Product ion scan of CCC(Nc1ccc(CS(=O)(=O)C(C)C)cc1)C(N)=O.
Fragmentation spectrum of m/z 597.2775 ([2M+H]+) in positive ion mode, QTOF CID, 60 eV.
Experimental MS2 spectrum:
picco 146.0971 int. 402
picco 191.1183 int. 1000
picco 254.1207 int. 110
CCS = 227.7
